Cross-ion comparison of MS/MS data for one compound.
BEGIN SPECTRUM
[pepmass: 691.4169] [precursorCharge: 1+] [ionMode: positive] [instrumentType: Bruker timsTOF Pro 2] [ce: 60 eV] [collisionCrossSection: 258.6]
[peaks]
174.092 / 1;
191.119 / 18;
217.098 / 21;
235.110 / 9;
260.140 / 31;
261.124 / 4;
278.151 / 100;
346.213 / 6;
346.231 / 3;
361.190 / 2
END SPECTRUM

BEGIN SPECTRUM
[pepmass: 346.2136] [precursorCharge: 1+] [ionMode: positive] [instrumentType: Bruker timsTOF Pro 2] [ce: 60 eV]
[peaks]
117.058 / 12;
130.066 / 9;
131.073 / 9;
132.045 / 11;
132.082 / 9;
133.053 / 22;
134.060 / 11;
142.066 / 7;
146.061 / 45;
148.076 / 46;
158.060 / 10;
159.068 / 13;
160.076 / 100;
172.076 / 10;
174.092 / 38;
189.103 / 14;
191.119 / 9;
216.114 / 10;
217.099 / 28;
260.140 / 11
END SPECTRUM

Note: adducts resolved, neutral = 345.2048 from 691.4169 as [2M+H]+; 345.2063 from 346.2136 as [M+H]+.
formula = C19H27N3O3
fragments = from the [M+H]+ precursor, 217.099 C12H13N2O2+, 174.092 C11H12NO+, 160.076 C10H10NO+, 148.076 C9H10NO+, 146.061 C9H8NO+
smiles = O=C(NCCOC1CCCC1)N1CC2CC(C1)c1cccc(=O)n1C2
